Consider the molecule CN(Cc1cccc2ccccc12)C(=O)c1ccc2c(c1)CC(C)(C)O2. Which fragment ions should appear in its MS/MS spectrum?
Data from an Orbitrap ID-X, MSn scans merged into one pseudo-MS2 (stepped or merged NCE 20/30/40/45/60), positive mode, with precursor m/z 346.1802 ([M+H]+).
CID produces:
51.0228(0.06),
63.0228(0.17),
65.0384(0.19),
77.0384(0.06),
89.0384(0.28),
91.0541(0.08),
115.0541(1.00),
133.0282(0.06),
141.0696(0.67),
175.0753(0.22),
346.1795(0.09)
